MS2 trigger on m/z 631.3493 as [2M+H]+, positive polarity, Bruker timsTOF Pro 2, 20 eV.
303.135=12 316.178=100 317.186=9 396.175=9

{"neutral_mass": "315.1695", "formula": "C16H21N5O2", "fragments": "316.178 C16H22N5O2+"}
